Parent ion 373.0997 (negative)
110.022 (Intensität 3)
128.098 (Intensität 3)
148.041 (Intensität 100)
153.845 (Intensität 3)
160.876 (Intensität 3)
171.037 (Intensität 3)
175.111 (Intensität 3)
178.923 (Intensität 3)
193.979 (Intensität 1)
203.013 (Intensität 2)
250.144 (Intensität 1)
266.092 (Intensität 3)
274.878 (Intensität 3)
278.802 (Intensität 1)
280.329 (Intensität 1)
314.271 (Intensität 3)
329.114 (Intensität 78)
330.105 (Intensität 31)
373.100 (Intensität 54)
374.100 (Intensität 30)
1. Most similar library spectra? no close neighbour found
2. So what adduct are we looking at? [M-H]-
3. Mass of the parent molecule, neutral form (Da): 374.1067
4. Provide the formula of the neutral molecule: C16H23ClN2O4S
5. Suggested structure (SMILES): CCCS(=O)(=O)NC1CCN(Cc2cc(C(=O)O)ccc2Cl)CC1
6. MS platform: Bruker timsTOF Pro 2
7. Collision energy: stepped 20/40/60 eV
8. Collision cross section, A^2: 205.8
